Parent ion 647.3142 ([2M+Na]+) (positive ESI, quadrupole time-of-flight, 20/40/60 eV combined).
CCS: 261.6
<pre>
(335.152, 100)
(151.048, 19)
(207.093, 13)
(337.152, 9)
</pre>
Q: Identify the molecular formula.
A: C14H24N4O2S
Q: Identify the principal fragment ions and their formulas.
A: 207.093 C9H16N2NaS+, 151.048 C5H8N2NaO2+
Q: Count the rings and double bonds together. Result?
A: 5
Q: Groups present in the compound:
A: amide; urea; thiazole
Q: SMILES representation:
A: CC(=O)NCCNC(=O)NCCc1nc(C(C)(C)C)cs1
